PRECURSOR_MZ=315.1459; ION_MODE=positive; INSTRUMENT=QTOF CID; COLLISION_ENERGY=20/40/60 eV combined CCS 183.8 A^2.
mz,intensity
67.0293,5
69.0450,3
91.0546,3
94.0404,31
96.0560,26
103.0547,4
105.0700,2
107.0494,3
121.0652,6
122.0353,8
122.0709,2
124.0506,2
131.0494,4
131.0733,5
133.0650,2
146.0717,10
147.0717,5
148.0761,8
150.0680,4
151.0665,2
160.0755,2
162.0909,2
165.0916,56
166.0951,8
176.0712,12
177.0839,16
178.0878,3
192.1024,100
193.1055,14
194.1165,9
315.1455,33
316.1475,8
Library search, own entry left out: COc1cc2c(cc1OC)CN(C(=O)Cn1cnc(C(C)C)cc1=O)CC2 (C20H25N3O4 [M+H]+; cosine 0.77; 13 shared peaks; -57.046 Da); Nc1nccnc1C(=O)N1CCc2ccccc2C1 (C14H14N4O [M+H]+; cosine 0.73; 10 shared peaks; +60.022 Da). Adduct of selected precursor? [M+H]+. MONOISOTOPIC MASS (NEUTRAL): 314.1379. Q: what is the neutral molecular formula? C16H18N4O3. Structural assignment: COc1cc2c(cc1OC)CN(C(=O)c1nccnc1N)CC2.
